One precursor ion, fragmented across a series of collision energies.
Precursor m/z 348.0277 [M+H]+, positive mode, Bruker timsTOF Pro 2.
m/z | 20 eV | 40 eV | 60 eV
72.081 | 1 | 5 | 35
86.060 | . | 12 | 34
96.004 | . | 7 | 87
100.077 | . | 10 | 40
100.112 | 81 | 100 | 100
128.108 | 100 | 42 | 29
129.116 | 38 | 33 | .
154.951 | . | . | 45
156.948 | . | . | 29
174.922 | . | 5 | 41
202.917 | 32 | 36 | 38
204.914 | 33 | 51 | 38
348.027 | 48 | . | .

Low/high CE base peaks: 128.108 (C7H14NO+) / 100.112 (C6H14N+).
What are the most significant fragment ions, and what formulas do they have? 202.917 C6H4BrOS+, 174.922 C5H4BrS+, 154.951 C6H4Br+, 129.116 C7H15NO+, 128.108 C7H14NO+, 100.112 C6H14N+, 100.077 C5H10NO+, 96.004 C5H4S+
Molecular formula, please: C13H18BrNO3S
Can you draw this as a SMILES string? CCCNC(=O)C(C)(C)S(=O)(=O)c1ccc(Br)cc1
